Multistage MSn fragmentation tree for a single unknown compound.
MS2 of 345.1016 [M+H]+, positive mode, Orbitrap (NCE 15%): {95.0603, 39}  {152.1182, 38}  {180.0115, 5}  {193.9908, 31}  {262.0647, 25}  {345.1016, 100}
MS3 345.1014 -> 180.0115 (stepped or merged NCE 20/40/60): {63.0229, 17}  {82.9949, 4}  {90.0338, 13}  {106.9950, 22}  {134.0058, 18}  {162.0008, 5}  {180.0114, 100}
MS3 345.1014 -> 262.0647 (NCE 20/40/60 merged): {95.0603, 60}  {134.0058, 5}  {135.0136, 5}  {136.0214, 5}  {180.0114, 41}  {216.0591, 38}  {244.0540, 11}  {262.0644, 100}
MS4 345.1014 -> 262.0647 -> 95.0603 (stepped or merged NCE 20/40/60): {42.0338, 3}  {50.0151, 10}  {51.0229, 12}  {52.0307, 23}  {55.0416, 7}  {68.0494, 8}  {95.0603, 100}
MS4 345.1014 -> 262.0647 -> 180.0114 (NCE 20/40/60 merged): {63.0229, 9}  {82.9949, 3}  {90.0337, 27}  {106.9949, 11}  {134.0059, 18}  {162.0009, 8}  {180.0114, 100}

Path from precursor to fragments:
C16H17N4O3S+ -(C8H11N3O)-> C8H6NO2S+
formula: C16H16N4O3S
smiles: Cn1nccc1CN(C(=O)c1cc2scc(C(=O)O)c2[nH]1)C1CC1
